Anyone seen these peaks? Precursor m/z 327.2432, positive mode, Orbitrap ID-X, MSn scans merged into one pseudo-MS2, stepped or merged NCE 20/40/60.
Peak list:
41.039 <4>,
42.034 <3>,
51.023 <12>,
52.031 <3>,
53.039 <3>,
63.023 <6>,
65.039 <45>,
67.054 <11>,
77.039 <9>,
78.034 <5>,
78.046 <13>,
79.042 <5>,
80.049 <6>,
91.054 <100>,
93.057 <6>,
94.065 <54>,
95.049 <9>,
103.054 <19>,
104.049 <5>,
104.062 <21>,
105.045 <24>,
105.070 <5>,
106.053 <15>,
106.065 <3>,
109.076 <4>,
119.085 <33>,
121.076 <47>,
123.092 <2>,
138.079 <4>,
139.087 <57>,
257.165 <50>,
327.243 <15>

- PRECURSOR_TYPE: [M+H]+
- Empirical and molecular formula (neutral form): C21H30N2O
- Which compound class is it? Organic oxygen compounds > Organooxygen compounds > Ethers
- Anyone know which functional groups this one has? benzene ring, pyridine
- SMILES: c1c(C)nc(Oc2c(C)cc(C)cc2C)c(C)c1NC(CC)CC
